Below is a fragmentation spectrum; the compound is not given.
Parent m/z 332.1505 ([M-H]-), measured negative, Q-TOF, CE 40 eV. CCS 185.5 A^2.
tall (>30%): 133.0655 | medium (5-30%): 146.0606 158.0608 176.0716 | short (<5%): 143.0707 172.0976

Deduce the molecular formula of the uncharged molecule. C18H23NO5. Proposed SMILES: C1c2ccccc2OCC1C(=O)NCC(C(=O)O)C1CCOCC1.
